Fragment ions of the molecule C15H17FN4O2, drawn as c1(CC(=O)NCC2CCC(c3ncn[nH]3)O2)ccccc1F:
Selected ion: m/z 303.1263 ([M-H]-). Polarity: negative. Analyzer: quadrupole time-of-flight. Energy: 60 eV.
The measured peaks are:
m/z	相対強度
66.036	0.03
81.033	0.06
81.048	0.02
108.056	1.00
109.045	0.02
116.052	0.04
131.037	0.05
167.094	0.16
